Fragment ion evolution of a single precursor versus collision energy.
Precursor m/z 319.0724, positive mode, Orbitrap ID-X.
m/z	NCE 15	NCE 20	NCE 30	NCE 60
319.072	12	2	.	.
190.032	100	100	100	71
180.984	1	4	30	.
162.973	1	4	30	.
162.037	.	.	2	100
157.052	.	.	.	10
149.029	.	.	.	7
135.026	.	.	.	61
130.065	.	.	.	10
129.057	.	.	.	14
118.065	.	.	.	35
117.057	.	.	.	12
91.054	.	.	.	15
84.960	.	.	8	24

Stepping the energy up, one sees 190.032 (C10H8NOS+) lose its lead to 162.037 (C9H8NS+).
{"adduct": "[M+H]+", "fragments": "190.032 C10H8NOS+; 162.037 C9H8NS+", "formula": "C13H13F3N2O2S", "smiles": "Cc1ccc(-c2c[nH]cc2C(=O)NCC(O)C(F)(F)F)s1"}
